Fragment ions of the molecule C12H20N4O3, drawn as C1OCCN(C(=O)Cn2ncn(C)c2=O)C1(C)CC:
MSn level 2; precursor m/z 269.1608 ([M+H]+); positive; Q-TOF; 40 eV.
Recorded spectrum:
mz = 112.0508 99.0557 72.0447 183.0881 112.1125 113.0711
intensity = 100 17 12 3 2 2
CCS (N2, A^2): 159.1
